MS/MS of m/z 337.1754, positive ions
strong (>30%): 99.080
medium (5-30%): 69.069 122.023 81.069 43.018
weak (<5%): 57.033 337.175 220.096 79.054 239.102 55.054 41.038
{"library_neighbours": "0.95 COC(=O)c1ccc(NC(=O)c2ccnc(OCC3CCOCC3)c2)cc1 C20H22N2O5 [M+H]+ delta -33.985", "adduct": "[M+H]+", "neutral_mass": "336.1685", "formula": "C17H24N2O5", "fragments": "122.023 C6H4NO2+; 99.080 C6H11O+; 81.069 C6H9+; 69.069 C5H9+; 57.033 C3H5O+; 43.018 C2H3O+", "groups": "ester; amide; methoxy; pyridine", "smiles": "C1CC(COc2ccc(C(=O)NCCCC(=O)OC)cn2)CCO1", "instrument": "Orbitrap ID-X", "collision_energy": "NCE 15/20/60 merged"}
